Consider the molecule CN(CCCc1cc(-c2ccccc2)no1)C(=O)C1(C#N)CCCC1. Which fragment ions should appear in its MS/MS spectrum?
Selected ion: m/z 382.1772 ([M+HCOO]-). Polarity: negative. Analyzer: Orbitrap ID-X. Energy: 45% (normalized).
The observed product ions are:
+++, >30% at m/z 144.081 [C10H10N-]	172.076 [C11H10NO-]	215.082 [C12H11N2O2-].
++, 5-30% at m/z 41.998 [CNO-]	96.045 [C5H6NO-]	154.087	296.140 [C17H18N3O2-].
+, <5% at m/z 108.045 [C6H6NO-]	188.072.
